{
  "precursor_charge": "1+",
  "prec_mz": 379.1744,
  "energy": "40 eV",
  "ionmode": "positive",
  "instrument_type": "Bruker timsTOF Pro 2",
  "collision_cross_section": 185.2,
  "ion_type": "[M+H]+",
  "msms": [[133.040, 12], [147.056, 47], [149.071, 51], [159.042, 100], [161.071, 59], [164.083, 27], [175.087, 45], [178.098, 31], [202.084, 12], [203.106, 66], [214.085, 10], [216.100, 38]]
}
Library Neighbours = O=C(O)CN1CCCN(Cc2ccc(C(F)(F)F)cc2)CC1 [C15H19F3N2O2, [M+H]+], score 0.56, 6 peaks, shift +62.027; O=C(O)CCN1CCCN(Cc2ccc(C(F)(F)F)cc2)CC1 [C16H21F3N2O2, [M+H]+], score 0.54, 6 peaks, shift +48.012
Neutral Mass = 378.1667
Candidate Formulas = C10H24F2N6O7 (-0.9 ppm), C19H21F3N4O (+1.0 ppm), C11H25F3N6O3S (+2.7 ppm), C16H30N2O4S2 (+6.4 ppm), C18H31FO3S2 (-7.2 ppm); 86 CHNOPSFCl formulas within 10 ppm
Formula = C19H21F3N4O
Fragments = 161.071 C9H9N2O+, 159.042 C8H6F3+, 149.071 C8H9N2O+
Smiles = NC(=O)c1cccnc1N1CCCN(Cc2ccc(C(F)(F)F)cc2)CC1
